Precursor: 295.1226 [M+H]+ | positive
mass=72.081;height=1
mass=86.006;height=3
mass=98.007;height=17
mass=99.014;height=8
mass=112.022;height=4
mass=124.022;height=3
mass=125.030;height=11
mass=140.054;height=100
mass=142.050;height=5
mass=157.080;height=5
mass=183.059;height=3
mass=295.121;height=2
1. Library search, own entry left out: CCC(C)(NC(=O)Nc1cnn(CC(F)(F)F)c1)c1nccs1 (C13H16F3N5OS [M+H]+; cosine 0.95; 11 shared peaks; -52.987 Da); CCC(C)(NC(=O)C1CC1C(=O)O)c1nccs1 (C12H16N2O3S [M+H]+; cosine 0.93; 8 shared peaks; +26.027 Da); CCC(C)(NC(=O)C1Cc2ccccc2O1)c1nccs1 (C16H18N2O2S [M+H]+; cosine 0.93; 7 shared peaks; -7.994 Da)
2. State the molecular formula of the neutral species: C13H18N4O2S
3. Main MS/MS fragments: 157.080 C7H13N2S+; 140.054 C7H10NS+; 125.030 C6H7NS+
4. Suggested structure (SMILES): CCC(C)(NC(=O)Nc1c(C)noc1C)c1nccs1
5. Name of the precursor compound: 3-(3,5-dimethyl-1,2-oxazol-4-yl)-1-[2-(1,3-thiazol-2-yl)butan-2-yl]urea
6. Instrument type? Bruker timsTOF Pro 2
7. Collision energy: stepped 20/40/60 eV
8. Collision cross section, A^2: 164.4
